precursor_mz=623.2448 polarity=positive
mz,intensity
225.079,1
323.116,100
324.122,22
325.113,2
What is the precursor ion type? [2M+Na]+. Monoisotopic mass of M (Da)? 300.1285. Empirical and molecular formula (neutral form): C14H18F2N2O3. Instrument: Bruker timsTOF Pro 2. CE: 20 eV. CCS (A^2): 230.4.
